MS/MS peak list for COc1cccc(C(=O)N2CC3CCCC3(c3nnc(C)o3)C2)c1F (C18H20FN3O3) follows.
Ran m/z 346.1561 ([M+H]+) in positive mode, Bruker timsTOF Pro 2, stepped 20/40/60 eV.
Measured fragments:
- > 30 %: 153.036 [C8H6FO2+], 346.157 [C18H21FN3O3+]
- 5–30 %: 95.030 [C6H4F+], 110.017, 125.040 [C7H6FO+]
- ≤ 5 %: 77.040
Collision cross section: 178.1
